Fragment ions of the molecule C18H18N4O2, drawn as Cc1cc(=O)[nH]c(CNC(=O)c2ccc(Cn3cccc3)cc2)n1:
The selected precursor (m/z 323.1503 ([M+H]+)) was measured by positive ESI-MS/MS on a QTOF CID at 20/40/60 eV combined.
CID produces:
                  MZ    RelativeIntensity                  ion
--------------------------------------------------------------
            184.0766                  100            C12H10NO+
            323.1504                   42          C18H19N4O2+
            156.0815                   16             C11H10N+
            118.0425                   15
             90.0471                   13                C7H6+
            154.0660                   13              C11H8N+
            305.1400                   13           C18H17N4O+
            155.0732                    9              C11H9N+
             89.0393                    8                C7H5+
            128.0612                    7
            129.0704                    7
            166.0660                    5              C12H8N+
            238.0976                    3           C14H12N3O+
            127.0552                    3
            183.0685                    3
